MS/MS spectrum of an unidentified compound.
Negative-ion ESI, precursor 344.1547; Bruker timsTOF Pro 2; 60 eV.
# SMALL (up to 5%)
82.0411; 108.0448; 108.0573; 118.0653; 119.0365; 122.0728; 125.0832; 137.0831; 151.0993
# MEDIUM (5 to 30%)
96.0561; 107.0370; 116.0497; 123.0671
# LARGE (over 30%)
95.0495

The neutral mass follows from [M-H]- as 344.1547 + 1.0073 = 345.1620 Da.
Accurate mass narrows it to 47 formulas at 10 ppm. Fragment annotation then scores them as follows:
C17H23N5OS -1.0 ppm, 100%
C14H21F2N5O3 +2.1 ppm, 100%
C12H18F3N9 -5.1 ppm, 100%
C13H23N5O6 -8.3 ppm, 100%
C20H19N5O +8.7 ppm, 100%
Coverage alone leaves C17H23N5OS and C12H18F3N9 tied. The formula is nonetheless C17H23N5OS (-1.0 ppm, RDBE 9).
Assign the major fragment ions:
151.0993 C7H11N4-, loss of C10H11NOS
137.0831 C6H9N4-, loss of C11H13NOS
125.0832 C5H9N4-, loss of C12H13NOS
123.0671 C5H7N4-, loss of C12H15NOS
118.0653 C8H8N-, loss of C9H14N4OS
116.0497 C8H6N-, loss of C9H16N4OS
107.0370 C4H3N4-, loss of C13H19NOS
Assign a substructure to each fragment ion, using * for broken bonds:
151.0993 *C1Cn2c(C)nnc2CN1C
125.0832 *N(C)Cc1nnc(C)n1*
123.0671 *N(C)Cc1nnc(C)n1*
118.0653 *CCc1ccccc1N*
The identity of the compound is CSCCc1ccccc1NC(=O)C1Cn2c(C)nnc2CN1C, formula C17H23N5OS.
